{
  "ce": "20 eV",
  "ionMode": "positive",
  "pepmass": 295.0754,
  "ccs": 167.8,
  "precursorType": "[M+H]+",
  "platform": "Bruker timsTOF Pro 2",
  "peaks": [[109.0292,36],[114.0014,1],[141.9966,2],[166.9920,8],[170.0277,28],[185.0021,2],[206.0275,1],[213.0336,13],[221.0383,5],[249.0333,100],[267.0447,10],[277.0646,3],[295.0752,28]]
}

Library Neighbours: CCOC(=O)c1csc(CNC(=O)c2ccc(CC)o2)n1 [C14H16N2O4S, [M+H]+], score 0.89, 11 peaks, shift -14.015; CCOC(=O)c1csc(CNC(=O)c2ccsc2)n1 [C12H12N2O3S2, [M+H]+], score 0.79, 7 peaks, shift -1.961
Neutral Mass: 294.0674
Candidate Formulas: C13H14N2O4S (+2.4 ppm), C11H11FN6OS (-6.1 ppm), C13H14F4OS (-6.9 ppm), C12H17Cl2FN2O (-7.1 ppm), C17H6N6 (+9.3 ppm); 57 CHNOPSFCl formulas within 10 ppm
Formula: C13H14N2O4S
Smiles: C(=O)(OCC)c1csc(CNC(=O)c2ccc(C)o2)n1
